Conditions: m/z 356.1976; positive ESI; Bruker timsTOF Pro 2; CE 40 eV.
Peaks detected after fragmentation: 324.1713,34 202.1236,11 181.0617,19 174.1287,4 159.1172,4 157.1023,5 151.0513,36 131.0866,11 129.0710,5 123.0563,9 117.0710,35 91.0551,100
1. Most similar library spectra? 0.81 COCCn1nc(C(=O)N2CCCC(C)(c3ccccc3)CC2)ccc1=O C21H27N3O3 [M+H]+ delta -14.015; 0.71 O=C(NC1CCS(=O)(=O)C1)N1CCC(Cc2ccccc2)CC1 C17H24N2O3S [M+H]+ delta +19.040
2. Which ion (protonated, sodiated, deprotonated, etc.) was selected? [M+H]+
3. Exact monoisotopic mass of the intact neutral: 355.1896
4. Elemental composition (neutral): C20H25N3O3
5. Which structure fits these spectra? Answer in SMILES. COCCn1nc(C(=O)N2CCC(Cc3ccccc3)CC2)ccc1=O
